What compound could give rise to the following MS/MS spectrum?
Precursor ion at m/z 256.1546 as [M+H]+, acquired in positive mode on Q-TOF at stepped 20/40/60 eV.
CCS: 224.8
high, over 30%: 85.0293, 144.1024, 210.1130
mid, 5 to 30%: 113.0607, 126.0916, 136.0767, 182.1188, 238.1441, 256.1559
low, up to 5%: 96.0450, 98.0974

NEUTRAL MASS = 255.1471
PRECURSOR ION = C13H22NO4+
FRAGMENTS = 238.1441 C13H20NO3+, 210.1130 C11H16NO3+, 144.1024 C7H14NO2+, 126.0916 C7H12NO+, 85.0293 C4H5O2+
NEUTRAL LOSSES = H2O (water) to 238.1441, C2H6O (ethanol) to 210.1130
FORMULA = C13H21NO4
RDBE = 4
GROUPS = carboxylic acid; amide
SMILES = CCOC1CC1C(=O)N(CC(C)C(=O)O)C1CC1
NAME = 3-[N-cyclopropyl-1-(2-ethoxycyclopropyl)formamido]-2-methylpropanoic acid
